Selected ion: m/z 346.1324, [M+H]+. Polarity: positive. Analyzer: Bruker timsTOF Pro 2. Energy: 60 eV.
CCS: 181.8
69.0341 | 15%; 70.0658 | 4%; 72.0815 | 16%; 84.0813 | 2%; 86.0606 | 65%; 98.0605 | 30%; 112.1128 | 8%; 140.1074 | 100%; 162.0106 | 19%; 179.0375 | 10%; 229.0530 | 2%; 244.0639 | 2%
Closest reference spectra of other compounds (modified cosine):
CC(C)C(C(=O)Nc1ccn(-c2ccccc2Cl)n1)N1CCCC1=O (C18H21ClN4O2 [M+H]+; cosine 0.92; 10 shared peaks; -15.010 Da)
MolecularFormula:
C18H20ClN3O2
Formula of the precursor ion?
C18H21ClN3O2+
DBE:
10
Proposed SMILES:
CC(C)C(C(=O)Nc1ccc2c(Cl)cccc2n1)N1CCCC1=O
